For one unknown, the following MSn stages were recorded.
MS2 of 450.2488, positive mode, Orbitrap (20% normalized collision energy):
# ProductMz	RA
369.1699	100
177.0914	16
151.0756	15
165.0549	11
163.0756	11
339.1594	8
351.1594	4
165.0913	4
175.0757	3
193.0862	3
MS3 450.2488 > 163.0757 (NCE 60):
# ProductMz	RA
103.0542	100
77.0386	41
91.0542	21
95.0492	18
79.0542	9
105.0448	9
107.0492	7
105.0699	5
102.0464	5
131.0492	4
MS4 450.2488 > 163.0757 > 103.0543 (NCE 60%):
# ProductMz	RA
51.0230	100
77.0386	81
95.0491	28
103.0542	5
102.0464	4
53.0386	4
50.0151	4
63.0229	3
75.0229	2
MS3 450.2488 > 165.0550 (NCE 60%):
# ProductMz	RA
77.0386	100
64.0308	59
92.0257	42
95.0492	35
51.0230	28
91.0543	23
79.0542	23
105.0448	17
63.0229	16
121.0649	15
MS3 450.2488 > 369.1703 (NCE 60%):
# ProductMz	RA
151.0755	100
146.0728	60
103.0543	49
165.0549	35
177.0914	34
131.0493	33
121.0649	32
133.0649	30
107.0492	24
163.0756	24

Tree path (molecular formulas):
C24H36NO7+ -(C14H25NO5)-> C10H11O2+ -(C2H4O2)-> C8H7+
C24H36NO7+ -(C15H27NO4)-> C9H9O3+
C24H36NO7+ -(C2H11NO2)-> C22H25O5+
Adduct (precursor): [M+NH4]+. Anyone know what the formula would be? C24H32O7. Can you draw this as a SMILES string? COCC(Cc1ccc(OC)c(OC)c1)C(COC)Cc1cc(OC)c2c(c1)OCO2. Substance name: Niranthin. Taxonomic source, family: Phyllanthaceae.
